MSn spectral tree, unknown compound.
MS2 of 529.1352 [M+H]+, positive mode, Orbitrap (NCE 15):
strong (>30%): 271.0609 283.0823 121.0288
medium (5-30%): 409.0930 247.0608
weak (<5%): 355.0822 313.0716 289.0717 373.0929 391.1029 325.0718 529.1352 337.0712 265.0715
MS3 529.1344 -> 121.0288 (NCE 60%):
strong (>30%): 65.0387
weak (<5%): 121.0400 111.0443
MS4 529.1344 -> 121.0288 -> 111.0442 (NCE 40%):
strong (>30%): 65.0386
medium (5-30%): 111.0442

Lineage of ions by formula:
C26H25O12+ -(C19H20O10)-> C7H5O2+
- What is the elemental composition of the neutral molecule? C26H24O12
- Based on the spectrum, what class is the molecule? Organooxygen compounds / Carbohydrates and carbohydrate conjugates
- Candidate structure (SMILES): O=C(OC1C(c2c(O)cc(O)c(C(=O)c3ccc(O)cc3)c2O)OC(CO)C(O)C1O)c1ccc(O)cc1
